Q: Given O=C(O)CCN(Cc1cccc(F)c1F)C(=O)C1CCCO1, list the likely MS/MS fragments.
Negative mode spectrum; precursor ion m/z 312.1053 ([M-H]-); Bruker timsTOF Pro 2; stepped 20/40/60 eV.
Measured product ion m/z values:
over 30%:
149.0282 [C8H4FNO-] 240.0844 [C12H12F2NO2-] 113.0211 [C6H3F2-]
5 to 30%:
93.0151 [C6H2F-] 220.0783 [C12H11FNO2-] 312.1052 [C15H16F2NO4-] 190.0668 [C11H9FNO-] 120.0253 [C7H3FN-]
up to 5%:
73.0091 94.0302 [C5H4NO-] 124.0327
Ion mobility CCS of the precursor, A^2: 172.1
